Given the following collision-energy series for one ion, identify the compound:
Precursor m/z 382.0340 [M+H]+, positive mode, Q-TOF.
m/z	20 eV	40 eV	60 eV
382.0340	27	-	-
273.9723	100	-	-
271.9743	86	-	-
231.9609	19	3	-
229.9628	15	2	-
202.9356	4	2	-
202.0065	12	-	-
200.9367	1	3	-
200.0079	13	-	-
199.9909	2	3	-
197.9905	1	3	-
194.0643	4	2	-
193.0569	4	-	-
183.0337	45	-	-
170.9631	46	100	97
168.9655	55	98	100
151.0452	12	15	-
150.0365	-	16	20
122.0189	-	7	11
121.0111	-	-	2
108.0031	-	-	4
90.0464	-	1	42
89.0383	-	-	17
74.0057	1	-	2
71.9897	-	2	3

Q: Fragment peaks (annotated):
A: 271.9743 C10H11BrNOS+; 229.9628 C8H9BrNS+; 200.0079 C8H11BrN+; 183.0337 C6H7N4OS+; 168.9655 C7H6Br+; 90.0464 C7H6+; 89.0383 C7H5+
Q: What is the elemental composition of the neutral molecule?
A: C14H16BrN5OS
Q: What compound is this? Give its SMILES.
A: CN(Cc1ccccc1Br)C(=O)CSc1nnnn1C1CC1
